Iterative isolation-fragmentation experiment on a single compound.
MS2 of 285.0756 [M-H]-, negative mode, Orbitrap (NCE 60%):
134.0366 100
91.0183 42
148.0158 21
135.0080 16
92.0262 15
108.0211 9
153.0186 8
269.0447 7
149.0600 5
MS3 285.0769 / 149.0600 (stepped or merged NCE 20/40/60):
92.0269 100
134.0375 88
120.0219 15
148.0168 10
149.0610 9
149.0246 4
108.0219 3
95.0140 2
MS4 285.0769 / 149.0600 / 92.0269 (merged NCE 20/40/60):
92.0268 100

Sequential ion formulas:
C16H13O5-, minus C7H4O3 gives C9H9O2-, minus C3H5O gives C6H4O-
What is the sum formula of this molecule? C16H14O5. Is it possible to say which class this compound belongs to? Linear 1,3-diarylpropanoids. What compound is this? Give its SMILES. COc1cc(C=CC(=O)c2ccc(O)cc2O)ccc1O. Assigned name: Homobutein. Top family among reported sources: Fabaceae.
